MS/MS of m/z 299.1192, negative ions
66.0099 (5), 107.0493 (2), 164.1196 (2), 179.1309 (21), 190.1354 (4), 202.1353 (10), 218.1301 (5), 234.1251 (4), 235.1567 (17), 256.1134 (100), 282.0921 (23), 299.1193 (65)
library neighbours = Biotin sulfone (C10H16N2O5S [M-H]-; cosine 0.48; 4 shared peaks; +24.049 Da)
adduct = [M-H]-
candidate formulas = C7H15F3N8O2 (-1.8 ppm), C10H25N2O4PS (-2.6 ppm), C12H20N4O3S (+2.9 ppm), C11H22ClFN2O4 (+4.2 ppm); 37 CHNOPSFCl formulas within 10 ppm
formula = C12H20N4O3S
fragments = 282.0921 C12H16N3O3S-, 256.1134 C11H18N3O2S-, 66.0099 C2N3-
smiles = CC(C(N)=O)S(=O)(=O)c1nc(CCC2CCCC2)n[nH]1
instrument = Bruker timsTOF Pro 2
collision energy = stepped 20/40/60 eV
ccs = 172.0
